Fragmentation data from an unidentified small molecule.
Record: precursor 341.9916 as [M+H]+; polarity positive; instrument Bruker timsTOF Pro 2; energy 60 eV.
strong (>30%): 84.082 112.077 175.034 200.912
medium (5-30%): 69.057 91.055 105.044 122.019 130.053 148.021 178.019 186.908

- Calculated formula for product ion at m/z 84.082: C5H10N+
- Name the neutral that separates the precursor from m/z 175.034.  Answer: C3H6BrNO2
- Molecular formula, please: C12H12BrN3O2S
- Anyone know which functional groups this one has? amide; thiophene; aryl bromide
- Which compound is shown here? 1-[3-(4-bromothiophen-2-yl)-1,2,4-oxadiazol-5-yl]-N-methylcyclobutane-1-carboxamide
- Can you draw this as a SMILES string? CNC(=O)C1(c2nc(-c3cc(Br)cs3)no2)CCC1
